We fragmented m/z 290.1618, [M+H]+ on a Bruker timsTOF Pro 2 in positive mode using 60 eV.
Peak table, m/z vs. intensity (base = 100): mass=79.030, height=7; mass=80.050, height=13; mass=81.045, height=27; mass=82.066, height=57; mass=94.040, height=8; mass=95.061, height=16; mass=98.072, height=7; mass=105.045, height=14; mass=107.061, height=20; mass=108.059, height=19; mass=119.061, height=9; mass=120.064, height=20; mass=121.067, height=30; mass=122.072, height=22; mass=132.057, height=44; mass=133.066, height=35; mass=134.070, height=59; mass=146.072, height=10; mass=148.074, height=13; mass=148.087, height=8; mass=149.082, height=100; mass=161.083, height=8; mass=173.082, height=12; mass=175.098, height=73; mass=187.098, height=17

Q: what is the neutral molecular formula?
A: C14H19N5O2
Q: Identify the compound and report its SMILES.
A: COCC(=O)N1CCC(Nc2ccc3nc(C)cn3n2)C1
Q: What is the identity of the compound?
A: 2-methoxy-1-[3-({2-methylimidazo[1,2-b]pyridazin-6-yl}amino)pyrrolidin-1-yl]ethan-1-one
